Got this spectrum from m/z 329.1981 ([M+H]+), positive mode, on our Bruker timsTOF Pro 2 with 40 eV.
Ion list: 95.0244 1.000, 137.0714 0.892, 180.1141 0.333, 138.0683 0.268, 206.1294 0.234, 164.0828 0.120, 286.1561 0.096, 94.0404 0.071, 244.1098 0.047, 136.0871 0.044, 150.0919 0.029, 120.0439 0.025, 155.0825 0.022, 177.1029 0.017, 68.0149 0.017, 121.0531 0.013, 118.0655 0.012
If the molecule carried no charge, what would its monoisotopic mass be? 328.1899. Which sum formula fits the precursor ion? C18H25N4O2+. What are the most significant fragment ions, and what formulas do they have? 180.1141 C9H14N3O+, 137.0714 C7H9N2O+, 95.0244 C4H3N2O+. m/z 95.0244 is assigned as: C4H3N2O+. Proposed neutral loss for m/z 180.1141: C9H11NO. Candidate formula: C18H24N4O2. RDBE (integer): 9. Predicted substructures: amide; methoxy; aniline nitrogen; benzene ring; piperazine; imidazole. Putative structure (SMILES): COc1ccccc1N1CCN(C(=O)c2cn(C(C)C)cn2)CC1.
